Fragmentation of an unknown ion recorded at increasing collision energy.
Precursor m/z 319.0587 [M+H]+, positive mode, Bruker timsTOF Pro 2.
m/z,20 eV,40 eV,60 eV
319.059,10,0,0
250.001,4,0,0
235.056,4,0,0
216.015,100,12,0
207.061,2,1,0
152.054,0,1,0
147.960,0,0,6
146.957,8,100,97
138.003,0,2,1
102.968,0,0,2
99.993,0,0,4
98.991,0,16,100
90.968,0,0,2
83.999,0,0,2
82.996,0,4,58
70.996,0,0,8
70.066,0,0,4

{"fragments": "216.015 C8H10NO2S2+, 146.957 C4H3O2S2+", "formula": "C12H15FN2O3S2", "smiles": "O=C(C1CCCN1S(=O)(=O)c1cccs1)N1CC(F)C1"}
